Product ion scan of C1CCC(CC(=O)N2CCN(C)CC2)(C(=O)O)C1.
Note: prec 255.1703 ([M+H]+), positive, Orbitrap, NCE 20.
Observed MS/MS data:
- 101.107=25
- 127.075=3
- 209.165=10
- 237.160=100
- 255.170=14
